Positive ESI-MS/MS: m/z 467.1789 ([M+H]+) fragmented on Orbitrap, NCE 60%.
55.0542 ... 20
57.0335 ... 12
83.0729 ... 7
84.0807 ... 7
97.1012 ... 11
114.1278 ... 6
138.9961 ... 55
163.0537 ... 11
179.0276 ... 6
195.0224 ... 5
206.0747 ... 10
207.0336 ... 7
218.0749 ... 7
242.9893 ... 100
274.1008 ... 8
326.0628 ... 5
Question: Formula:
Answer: C21H30N4O4S2
Question: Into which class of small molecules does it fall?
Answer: Organoheterocyclic compounds > Piperidines > Piperidinecarboxylic acids and derivatives
Question: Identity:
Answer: 1-{[4-(5-ETHYL-1,2,4-OXADIAZOL-3-YL)THIOPHEN-2-YL]SULFONYL}-N-(4-METHYLCYCLOHEXYL)PIPERIDINE-3-CARBOXAMIDE
Question: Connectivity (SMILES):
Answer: CCc1nc(-c2csc(S(=O)(=O)N3CCCC(C(=O)NC4CCC(C)CC4)C3)c2)no1
